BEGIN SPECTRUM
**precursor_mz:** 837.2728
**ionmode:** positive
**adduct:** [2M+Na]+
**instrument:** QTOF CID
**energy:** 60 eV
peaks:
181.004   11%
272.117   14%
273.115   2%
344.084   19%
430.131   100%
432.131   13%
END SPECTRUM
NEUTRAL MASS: 407.1416
FORMULA: C21H21N5O2S
GROUPS: amide; imide; urea; thioether; benzene ring
SMILES: Cc1ccc(-n2c(SCC(=O)N3CCNC3=O)nnc2-c2ccccc2)cc1C
